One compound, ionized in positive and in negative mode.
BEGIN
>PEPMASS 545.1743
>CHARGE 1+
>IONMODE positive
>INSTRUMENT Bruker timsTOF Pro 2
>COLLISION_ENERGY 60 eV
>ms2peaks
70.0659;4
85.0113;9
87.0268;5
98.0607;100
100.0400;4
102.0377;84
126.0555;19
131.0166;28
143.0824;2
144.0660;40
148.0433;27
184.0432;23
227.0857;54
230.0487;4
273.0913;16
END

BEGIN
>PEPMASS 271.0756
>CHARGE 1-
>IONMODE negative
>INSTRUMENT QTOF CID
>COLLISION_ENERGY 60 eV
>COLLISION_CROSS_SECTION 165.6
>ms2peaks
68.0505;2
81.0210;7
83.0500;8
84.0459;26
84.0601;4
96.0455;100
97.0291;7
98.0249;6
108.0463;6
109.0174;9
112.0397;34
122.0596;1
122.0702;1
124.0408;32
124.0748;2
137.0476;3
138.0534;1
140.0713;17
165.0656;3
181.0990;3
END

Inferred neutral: 272.0835 from 545.1743 as [2M+H]+, 272.0829 from 271.0756 as [M-H]-
1. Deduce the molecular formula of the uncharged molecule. C11H16N2O4S
2. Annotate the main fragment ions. from the [M-H]- precursor, 140.0713 C7H10NO2-, 124.0408 C6H6NO2-, 112.0397 C5H6NO2-, 96.0455 C5H6NO-, 84.0459 C4H6NO-
3. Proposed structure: CN1CC(C(=O)NC2(C(=O)O)CCSC2)CC1=O
